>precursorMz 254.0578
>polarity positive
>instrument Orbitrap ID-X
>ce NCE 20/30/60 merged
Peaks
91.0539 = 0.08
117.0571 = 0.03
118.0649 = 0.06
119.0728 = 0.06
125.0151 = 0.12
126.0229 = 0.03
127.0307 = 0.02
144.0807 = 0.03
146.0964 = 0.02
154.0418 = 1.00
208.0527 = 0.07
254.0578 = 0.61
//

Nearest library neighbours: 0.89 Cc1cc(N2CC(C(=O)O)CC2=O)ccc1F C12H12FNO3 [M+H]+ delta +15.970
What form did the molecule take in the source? [M+H]+
Which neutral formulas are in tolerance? C12H12ClNO3 (-0.2 ppm), C10H8FN3O4 (+2.5 ppm), C7H12ClF4NO2 (+5.0 ppm); 14 CHNOPSFCl formulas within 5 ppm
Molecular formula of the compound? C12H12ClNO3
Annotated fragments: 208.0527 C11H11ClNO+, 154.0418 C8H9ClN+, 125.0151 C7H6Cl+, 118.0649 C8H8N+, 91.0539 C7H7+
Signature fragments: 125.0151 = chlorobenzyl
Structural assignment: Cc1ccc(Cl)cc1N1CC(C(=O)O)CC1=O
